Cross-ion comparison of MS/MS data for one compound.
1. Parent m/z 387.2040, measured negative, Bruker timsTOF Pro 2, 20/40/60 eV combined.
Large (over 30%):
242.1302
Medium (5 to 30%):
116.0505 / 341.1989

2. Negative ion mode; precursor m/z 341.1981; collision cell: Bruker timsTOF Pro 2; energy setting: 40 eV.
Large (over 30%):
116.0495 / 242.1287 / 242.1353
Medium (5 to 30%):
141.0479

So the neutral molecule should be 342.2058 from 387.2040 as [M+HCOO]-, 342.2054 from 341.1981 as [M-H]-.
formula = C19H26N4O2
fragments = from the [M-H]- precursor, 242.1287 C14H16N3O-; 116.0495 C8H6N-
smiles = C1CC(NC(=O)c2cccc(CC#N)c2)CCN1C(=O)NC(C)(C)C
